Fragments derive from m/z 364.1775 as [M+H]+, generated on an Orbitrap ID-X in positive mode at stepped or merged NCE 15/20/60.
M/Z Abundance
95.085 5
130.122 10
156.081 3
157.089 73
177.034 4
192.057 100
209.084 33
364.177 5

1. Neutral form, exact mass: 363.1714
2. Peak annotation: 209.084 C11H14ClN2+; 192.057 C11H11ClN+; 157.089 C11H11N+
3. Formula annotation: C19H26ClN3O2
4. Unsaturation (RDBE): 8
5. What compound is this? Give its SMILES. N(CCc1cn(C)c2cc(Cl)ccc12)C(=O)NC1CCC(CO)CC1
